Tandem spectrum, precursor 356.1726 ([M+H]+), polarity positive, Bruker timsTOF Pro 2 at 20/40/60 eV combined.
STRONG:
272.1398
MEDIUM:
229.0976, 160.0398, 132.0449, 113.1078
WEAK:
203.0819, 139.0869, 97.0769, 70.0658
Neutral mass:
355.1644
What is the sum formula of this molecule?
C18H21N5O3
MS2 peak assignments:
272.1398 C15H18N3O2+; 229.0976 C13H13N2O2+; 160.0398 C9H6NO2+; 139.0869 C7H11N2O+; 132.0449 C8H6NO+; 113.1078 C6H13N2+
Identify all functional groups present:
amide; tertiary amine; benzene ring; piperazine
Report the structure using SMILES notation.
Cc1noc(C(C)N2CCN(C(=O)Cc3noc4ccccc34)CC2)n1
